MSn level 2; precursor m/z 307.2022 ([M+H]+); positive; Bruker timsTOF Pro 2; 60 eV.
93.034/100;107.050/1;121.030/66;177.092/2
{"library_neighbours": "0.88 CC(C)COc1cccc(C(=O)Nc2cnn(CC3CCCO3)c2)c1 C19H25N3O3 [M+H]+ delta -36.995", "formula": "C17H26N2O3", "rdbe": "6", "smiles": "CC(C)COc1cccc(C(=O)N2CC(O)C(N(C)C)C2)c1"}
